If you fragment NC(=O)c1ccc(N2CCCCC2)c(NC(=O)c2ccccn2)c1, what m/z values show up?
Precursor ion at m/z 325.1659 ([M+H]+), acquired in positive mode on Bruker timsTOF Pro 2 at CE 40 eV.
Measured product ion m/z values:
Mass Abundance
78.034 100.0
80.049 19.1
92.050 33.6
106.029 40.0
108.045 48.3
173.108 34.5
175.124 44.7
202.135 19.7
214.098 30.8
218.130 32.0
229.101 24.0
262.134 18.2
264.150 30.6
290.130 29.7
307.156 40.0
308.140 57.3
